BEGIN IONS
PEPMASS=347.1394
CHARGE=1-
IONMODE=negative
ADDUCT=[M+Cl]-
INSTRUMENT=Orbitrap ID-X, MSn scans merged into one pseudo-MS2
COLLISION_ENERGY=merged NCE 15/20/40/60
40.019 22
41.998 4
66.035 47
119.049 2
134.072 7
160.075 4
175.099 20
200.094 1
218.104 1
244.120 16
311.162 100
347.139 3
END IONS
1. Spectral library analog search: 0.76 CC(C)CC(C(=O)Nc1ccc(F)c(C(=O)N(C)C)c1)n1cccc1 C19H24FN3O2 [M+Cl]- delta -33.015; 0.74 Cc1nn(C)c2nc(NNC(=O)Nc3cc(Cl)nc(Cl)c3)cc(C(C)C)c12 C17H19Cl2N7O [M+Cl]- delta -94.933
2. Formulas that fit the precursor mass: C16H20N6O (+0.4 ppm), C15H24F4O2 (-4.0 ppm), C11H20F4N6 (+4.6 ppm); 16 CHNOPSFCl formulas within 5 ppm
3. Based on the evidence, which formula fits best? C16H20N6O
4. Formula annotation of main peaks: 311.162 C16H19N6O-, 66.035 C4H4N-, 40.019 C2H2N-
5. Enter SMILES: Cc1nn(C)c(C)c1-c1cc(C(=O)NCCn2cccc2)[nH]n1
